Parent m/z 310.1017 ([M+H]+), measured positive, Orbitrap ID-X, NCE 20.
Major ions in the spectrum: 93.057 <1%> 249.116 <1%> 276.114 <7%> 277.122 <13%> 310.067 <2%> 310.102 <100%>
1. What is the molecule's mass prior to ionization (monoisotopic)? 309.0936
2. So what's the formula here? C17H15N3OS
3. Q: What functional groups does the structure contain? methoxy, thioether, benzene ring, pyridine
4. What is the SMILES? COc1cccc(-c2ccc(SCc3ccncc3)nn2)c1
